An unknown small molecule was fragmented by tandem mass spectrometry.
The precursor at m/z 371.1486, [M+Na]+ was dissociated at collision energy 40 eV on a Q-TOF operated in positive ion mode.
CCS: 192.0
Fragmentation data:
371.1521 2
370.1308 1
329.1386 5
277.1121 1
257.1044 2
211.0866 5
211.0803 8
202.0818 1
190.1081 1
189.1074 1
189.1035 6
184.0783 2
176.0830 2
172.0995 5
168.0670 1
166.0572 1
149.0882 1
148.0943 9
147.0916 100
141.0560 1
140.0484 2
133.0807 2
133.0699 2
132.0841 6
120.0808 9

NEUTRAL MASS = 348.1586
PRECURSOR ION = C20H20N4NaO2+
FRAGMENTS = 189.1035 C11H13N2O+; 147.0916 C9H11N2+; 120.0808 C8H10N+
FORMULA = C20H20N4O2
RDBE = 13
GROUPS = amide; aniline nitrogen; benzene ring
SMILES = c1(CNc2cccc3c2N(C(C)=O)CC3)nc(-c2cccc(C)c2)no1
